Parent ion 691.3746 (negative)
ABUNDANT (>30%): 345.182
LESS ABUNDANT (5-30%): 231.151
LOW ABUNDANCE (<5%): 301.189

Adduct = [2M-H]-
Formula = C19H26N2O4
Fragments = 345.182 C19H25N2O4-; 231.151 C14H19N2O-
Groups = carboxylic acid, amide, benzene ring, piperidine
Smiles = CC(C)C(=O)N1CCC(C(=O)Nc2cc(C(=O)O)c(C)cc2C)CC1
Instrument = Bruker timsTOF Pro 2
Collision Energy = 40 eV
Ccs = 272.9
